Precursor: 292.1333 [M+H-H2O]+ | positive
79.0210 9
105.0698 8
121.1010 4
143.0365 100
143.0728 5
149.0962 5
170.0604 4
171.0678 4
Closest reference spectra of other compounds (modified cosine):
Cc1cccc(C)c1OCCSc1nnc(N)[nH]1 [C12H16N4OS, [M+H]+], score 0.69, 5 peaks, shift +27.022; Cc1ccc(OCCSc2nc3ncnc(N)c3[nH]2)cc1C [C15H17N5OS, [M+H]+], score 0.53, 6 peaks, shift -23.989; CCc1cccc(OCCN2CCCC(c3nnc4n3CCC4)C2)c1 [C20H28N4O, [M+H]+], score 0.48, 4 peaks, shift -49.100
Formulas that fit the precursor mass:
C10H21FN5O3P (-0.1 ppm), C19H19NO3 (+0.3 ppm), C13H20N5O2P (+3.6 ppm); 17 CHNOPSFCl formulas within 5 ppm
Candidate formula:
C19H19NO3
Elemental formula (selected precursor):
C19H18NO2+
Please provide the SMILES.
C(=O)(O)c1cn(CCOc2cc(C)ccc2C)c2ccccc12
Instrument:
Orbitrap ID-X
CE:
NCE 45%
